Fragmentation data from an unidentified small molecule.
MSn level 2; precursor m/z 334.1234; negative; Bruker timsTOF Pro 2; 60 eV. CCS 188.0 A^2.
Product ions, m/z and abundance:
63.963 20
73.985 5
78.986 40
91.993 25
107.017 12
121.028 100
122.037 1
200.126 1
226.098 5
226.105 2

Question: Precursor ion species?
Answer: [M-H]-
Question: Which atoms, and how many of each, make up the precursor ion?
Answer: C16H20N3O3S-
Question: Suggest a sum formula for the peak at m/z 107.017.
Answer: C3H7O2S-
Question: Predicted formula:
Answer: C16H21N3O3S
Question: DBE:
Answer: 8
Question: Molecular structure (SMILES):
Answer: O=S(C)(=O)C(C)C(=O)Nc1cc(CCc2ccccc2C)n[nH]1
Question: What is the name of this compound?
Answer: 2-methanesulfonyl-N-{3-[2-(2-methylphenyl)ethyl]-1H-pyrazol-5-yl}propanamide
